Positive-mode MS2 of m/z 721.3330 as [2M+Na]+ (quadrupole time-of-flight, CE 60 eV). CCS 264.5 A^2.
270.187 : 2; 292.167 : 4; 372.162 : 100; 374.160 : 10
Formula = C19H27NO3S
Fragments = 372.162 C19H27NNaO3S+; 292.167 C18H23NNaO+
Smiles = CS(=O)(=O)CC1(CC(=O)NCC2(Cc3ccccc3)CCC2)CC1
